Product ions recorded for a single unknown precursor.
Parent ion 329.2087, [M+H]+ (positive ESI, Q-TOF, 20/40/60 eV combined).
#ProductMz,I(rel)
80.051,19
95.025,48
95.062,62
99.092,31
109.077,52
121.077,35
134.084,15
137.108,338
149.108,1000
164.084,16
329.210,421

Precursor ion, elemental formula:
C17H25N6O+
How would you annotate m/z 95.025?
C4H3N2O+
Based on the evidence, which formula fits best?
C17H24N6O
Compound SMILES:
Cc1nc2n(c1CN1CCN(C(=O)c3cn[nH]c3)CC1)CCCC2
